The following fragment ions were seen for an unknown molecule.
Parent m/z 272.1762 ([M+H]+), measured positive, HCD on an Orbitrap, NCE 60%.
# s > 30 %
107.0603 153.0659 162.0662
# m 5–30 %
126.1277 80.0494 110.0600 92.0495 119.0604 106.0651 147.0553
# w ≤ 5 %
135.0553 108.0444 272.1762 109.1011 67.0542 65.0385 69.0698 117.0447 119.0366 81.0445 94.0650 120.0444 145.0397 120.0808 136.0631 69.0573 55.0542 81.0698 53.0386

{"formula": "C16H21N3O", "smiles": "CC1(C)CCC(NC(=O)c2ccc3cncn3c2)CC1", "name": "N-(4,4-dimethylcyclohexyl)imidazo[1,5-a]pyridine-6-carboxamide"}
